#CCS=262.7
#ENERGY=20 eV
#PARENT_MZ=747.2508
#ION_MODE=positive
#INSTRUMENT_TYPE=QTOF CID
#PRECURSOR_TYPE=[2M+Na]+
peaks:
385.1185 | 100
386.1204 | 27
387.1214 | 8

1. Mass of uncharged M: 362.1300
2. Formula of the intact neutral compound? C18H22N2O4S
3. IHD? 9
